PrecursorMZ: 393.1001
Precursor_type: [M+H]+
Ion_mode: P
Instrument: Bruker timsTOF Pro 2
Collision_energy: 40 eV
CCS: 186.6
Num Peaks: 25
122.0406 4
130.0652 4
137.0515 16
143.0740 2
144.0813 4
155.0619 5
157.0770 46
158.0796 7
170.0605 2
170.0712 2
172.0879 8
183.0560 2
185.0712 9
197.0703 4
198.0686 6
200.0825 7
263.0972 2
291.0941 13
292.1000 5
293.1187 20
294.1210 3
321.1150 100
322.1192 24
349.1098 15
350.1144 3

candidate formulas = C20H13FN4O4 (+1.9 ppm), C11H20F3N4O4PS (+8.5 ppm), C17H15ClF2N6O (-9.1 ppm); 189 CHNOPSFCl formulas within 10 ppm
formula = C20H13FN4O4
fragments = 349.1098 C19H14FN4O2+; 321.1150 C18H14FN4O+; 293.1187 C17H14FN4+; 144.0813 C10H10N+; 130.0652 C9H8N+
smiles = O=C1CCC2(C(=O)O)N1c1ccccc1-c1nc(=O)c(-c3ccc(F)cc3)nn12
